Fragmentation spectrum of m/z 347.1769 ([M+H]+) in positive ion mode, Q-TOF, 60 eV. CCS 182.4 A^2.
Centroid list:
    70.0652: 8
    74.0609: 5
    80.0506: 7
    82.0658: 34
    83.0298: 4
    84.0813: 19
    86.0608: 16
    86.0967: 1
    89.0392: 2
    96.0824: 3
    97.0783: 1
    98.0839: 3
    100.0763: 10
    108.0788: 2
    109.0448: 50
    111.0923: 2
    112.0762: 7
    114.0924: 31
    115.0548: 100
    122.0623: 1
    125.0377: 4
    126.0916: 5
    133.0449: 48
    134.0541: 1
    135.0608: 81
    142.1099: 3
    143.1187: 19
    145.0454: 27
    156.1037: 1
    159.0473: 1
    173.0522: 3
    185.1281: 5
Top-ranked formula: C19H23FN2O3. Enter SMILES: CC(=O)N1CCOC2CCN(C(=O)CC=Cc3ccccc3F)CC21.
